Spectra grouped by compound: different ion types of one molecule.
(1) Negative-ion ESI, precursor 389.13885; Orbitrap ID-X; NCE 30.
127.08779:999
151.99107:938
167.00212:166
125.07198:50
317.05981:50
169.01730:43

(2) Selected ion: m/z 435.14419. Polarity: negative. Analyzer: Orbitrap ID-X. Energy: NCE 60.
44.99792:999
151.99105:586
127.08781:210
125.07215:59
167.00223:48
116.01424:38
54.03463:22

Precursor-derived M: 390.1461 from 389.13885 as [M-H]-, 390.1460 from 435.14419 as [M+HCOO]-.
{"formula": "C19H23ClN4O3", "fragments": "from the [M+HCOO]- precursor, 167.00223 C7H4ClN2O-, 151.99105 C7H3ClNO-, 127.08781 C6H11N2O-, 125.07215 C6H9N2O-, 116.01424 C7H2NO-", "smiles": "CN(CC(=O)NC1CC1)C(=O)C1CCN(c2noc3ccc(Cl)cc23)CC1"}
